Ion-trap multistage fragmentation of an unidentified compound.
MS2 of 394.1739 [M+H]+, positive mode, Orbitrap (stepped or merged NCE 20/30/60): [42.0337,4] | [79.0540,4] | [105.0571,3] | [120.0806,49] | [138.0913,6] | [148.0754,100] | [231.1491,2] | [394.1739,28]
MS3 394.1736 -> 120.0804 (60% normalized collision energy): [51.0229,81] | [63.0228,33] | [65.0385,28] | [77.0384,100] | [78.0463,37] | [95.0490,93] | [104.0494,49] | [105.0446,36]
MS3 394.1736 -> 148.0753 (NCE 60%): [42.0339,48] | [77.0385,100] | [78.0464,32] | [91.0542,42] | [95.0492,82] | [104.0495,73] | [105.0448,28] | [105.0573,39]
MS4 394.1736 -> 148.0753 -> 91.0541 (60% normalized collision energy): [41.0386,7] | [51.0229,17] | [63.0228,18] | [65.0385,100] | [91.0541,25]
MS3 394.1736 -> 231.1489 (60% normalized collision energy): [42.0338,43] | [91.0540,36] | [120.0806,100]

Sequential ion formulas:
C20H23F3N3O2+ -(C12H13F3N2O2)-> C8H10N+
C20H23F3N3O2+ -(C11H13F3N2O)-> C9H10NO+ -(C2H3NO)-> C7H7+
C20H23F3N3O2+ -(C6H4F3NO)-> C14H19N2O+
formula: C20H22F3N3O2
smiles: CN(C)c1cccc(C(=O)N2CCC(COc3cccc(C(F)(F)F)n3)C2)c1
